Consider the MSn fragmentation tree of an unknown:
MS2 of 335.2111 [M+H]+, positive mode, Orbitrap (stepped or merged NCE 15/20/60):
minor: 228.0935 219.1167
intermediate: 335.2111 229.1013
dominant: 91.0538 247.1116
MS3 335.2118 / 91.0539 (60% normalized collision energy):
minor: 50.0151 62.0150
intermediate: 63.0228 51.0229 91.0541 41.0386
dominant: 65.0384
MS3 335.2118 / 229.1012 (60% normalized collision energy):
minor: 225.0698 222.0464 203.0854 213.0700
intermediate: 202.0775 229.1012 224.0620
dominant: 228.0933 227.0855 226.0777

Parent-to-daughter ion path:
C22H27N2O+, minus C15H20N2O gives C7H7+
C22H27N2O+, minus C4H14N2O gives C18H13+
{"formula": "C22H26N2O", "smiles": "CN(C)CCNCc1c(OCc2ccccc2)ccc2ccccc12"}
